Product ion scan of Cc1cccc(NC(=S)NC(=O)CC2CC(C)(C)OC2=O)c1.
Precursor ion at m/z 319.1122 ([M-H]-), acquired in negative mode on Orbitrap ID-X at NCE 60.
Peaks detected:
41.9980,100;57.0340,4;57.9751,10;58.0292,51;70.0292,36;97.0162,3;106.0656,4;112.0397,5;126.0917,10;131.0607,32;152.0707,3;170.0814,23
